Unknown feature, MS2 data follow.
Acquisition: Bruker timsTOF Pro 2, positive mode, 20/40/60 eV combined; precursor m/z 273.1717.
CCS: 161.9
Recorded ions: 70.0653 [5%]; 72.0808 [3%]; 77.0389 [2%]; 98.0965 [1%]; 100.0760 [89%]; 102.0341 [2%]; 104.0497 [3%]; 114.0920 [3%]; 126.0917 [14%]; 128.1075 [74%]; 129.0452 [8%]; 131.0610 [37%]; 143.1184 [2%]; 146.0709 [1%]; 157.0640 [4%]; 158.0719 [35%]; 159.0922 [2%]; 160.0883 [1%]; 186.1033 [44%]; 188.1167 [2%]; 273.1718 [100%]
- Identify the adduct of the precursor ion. [M+H]+
- From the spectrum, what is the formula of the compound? C15H20N4O
- Does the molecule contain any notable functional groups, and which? tertiary amine; aniline nitrogen; benzene ring; morpholine; pyrimidine
- Structure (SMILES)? c1ccc2c(NCCCN3CCOCC3)ncnc2c1
- Give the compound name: N-[3-(morpholin-4-yl)propyl]quinazolin-4-amine
